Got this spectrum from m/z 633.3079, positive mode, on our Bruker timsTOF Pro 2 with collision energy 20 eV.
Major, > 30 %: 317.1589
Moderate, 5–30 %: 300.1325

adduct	[2M+H]+
formula	C14H19F3N4O
precursor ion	C28H39F6N8O2+
rdbe	6
